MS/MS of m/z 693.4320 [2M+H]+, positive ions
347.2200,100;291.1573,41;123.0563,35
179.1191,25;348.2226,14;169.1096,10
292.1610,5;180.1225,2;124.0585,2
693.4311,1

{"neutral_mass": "346.2117", "formula": "C17H26N6O2", "name": "5-[1-(1-tert-butyl-5-ethyl-1H-pyrazole-4-carbonyl)piperidin-4-yl]-2,3-dihydro-1H-1,2,4-triazol-3-one", "smiles": "c1(C(=O)N2CCC(c3nc(=O)[nH][nH]3)CC2)cnn(C(C)(C)C)c1CC", "instrument": "Bruker timsTOF Pro 2", "collision_energy": "stepped 20/40/60 eV", "ccs": "247.7"}
